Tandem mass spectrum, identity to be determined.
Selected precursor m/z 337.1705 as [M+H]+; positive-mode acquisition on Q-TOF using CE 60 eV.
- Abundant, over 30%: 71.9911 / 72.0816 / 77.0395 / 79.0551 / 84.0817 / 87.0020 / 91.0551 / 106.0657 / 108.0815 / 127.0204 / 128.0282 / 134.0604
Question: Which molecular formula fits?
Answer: C16H24N4O2S
Question: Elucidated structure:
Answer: COCc1nsc(N2CCC3(CC2)CC3C(=O)N2CCCC2)n1
Question: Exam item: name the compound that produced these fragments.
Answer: 6-[3-(methoxymethyl)-1,2,4-thiadiazol-5-yl]-1-(pyrrolidine-1-carbonyl)-6-azaspiro[2.5]octane
